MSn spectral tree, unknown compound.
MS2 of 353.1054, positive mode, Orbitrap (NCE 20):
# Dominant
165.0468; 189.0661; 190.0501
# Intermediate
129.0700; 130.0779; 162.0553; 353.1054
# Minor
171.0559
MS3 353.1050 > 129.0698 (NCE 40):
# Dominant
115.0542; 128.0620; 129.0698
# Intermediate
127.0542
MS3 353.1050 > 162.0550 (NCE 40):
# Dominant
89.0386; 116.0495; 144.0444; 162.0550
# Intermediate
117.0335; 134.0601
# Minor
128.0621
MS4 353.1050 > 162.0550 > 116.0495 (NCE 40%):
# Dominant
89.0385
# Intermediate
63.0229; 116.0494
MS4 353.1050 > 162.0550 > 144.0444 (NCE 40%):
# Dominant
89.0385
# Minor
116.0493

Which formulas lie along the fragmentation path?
C20H18ClN2O2+ -(C10H9ClN2O2)-> C10H9+
Adduct	[M+H]+
Formula	C20H17ClN2O2
Smiles	O=C(NC1CC(c2cccc(Cl)c2)C1)c1cc2ccccc2c(=O)[nH]1
